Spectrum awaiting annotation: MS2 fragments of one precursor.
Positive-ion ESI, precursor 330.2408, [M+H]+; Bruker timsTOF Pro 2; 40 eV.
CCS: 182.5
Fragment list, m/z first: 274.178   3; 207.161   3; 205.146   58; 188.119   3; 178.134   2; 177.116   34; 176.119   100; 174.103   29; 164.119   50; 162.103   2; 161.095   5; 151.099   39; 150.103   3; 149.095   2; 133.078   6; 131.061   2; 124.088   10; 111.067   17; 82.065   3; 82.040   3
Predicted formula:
C17H27N7
Name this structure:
6-{1-[(1-tert-butyl-1H-1,2,4-triazol-5-yl)methyl]pyrrolidin-2-yl}-N,N-dimethylpyridazin-3-amine
Please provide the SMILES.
n1cnc(CN2CCCC2c2ccc(N(C)C)nn2)n1C(C)(C)C
